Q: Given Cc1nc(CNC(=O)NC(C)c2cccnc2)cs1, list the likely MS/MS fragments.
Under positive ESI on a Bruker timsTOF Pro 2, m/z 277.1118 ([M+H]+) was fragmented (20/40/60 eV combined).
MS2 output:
(70.9949 23)
(78.0336 5)
(106.0655 26)
(112.0219 100)
(123.0921 6)
(129.0487 52)
(149.0713 11)
(155.0280 5)
CCS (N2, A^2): 161.9
